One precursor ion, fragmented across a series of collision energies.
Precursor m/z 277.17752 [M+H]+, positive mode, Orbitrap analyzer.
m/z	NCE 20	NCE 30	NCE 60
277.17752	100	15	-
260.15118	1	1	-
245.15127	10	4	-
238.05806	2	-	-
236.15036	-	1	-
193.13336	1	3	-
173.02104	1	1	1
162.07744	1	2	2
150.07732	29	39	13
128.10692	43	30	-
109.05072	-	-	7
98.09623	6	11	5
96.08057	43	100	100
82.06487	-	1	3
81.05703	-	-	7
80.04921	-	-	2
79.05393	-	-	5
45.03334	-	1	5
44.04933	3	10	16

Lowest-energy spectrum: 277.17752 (C13H21N6O+) on top. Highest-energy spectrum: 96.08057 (C6H10N+) on top.
1. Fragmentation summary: 245.15127 C12H17N6+, 150.07732 C6H8N5+, 128.10692 C7H14NO+, 98.09623 C6H12N+, 96.08057 C6H10N+, 44.04933 C2H6N+
2. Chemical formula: C13H20N6O
3. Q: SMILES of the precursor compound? COCC1(CNc2cc(C)nc3ncnn23)CCCN1
